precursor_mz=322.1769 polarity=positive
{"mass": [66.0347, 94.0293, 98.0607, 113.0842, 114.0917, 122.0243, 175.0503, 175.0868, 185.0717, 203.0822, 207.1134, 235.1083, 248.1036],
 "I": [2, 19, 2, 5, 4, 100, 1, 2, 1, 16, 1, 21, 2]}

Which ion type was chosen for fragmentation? [M+H]+. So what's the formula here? C16H23N3O4. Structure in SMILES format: COCC1(C(N)=O)CCCN1C(=O)c1ccnc(OC(C)C)c1. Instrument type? Bruker timsTOF Pro 2. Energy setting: 40 eV. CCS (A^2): 178.1.
